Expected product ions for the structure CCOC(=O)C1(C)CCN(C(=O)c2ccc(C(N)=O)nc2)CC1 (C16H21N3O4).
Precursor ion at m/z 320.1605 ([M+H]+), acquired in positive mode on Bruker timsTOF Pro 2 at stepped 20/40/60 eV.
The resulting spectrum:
# m/z (Th)	I
320.161	1000
170.118	639
275.140	380
142.087	243
303.134	191
198.113	153
98.097	105
246.124	98
149.035	64
201.103	56
293.150	46
82.066	33
81.070	32
121.040	28
78.034	27
127.076	23
Collision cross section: 179.9
